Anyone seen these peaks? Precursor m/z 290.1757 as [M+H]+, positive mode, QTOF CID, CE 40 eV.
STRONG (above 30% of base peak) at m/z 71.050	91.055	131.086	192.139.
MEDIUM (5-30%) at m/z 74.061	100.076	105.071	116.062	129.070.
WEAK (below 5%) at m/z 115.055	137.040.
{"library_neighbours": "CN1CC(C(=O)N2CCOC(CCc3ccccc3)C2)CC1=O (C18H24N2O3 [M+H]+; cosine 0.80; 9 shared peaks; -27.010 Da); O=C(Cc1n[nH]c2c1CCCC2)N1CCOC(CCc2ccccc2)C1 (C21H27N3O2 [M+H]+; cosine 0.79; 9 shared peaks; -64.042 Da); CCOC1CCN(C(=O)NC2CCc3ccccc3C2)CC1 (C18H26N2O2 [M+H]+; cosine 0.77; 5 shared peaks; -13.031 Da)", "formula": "C17H23NO3", "fragments": "192.139 C12H18NO+; 131.086 C10H11+; 129.070 C10H9+; 105.071 C8H9+; 100.076 C5H10NO+; 91.055 C7H7+; 74.061 C3H8NO+; 71.050 C4H7O+", "smiles": "O=C(C1CCCO1)N1CCOC(CCc2ccccc2)C1"}
